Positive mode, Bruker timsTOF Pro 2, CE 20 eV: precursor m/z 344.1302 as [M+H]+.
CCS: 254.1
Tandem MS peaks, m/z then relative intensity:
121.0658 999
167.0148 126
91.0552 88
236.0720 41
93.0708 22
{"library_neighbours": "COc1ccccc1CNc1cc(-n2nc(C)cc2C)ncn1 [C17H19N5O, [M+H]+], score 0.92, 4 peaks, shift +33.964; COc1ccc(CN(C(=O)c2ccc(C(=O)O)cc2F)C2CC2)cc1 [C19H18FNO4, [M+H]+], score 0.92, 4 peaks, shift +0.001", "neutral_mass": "343.1220", "formula": "C19H18FNO4", "precursor_ion": "C19H19FNO4+", "smiles": "COc1ccccc1CN(C(=O)c1ccc(C(=O)O)cc1F)C1CC1"}
